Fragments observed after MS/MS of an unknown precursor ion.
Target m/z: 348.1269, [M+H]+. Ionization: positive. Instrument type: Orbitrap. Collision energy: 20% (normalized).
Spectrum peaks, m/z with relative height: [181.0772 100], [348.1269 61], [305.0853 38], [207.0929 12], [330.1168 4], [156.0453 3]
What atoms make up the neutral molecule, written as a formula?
C18H19ClFN3O
What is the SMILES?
Clc1ccc(C)c(N2CCN(C(=O)c3cc(C)c(F)cn3)CC2)c1
